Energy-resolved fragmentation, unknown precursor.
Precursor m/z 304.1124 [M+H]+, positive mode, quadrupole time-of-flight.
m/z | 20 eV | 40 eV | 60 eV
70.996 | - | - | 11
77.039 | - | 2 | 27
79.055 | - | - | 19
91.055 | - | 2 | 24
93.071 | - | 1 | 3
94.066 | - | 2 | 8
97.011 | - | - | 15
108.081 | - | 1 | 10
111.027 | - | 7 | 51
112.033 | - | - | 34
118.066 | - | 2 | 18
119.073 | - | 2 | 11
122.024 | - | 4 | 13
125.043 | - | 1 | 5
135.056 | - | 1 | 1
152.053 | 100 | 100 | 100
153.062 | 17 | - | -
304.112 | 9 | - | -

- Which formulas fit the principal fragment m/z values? 153.062 C8H11NS+, 152.053 C8H10NS+, 122.024 C6H4NO2+
- Molecular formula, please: C15H17N3O2S
- Structure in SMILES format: CN(Cc1nc2c(s1)CCCC2)C(=O)c1ccc[nH]c1=O
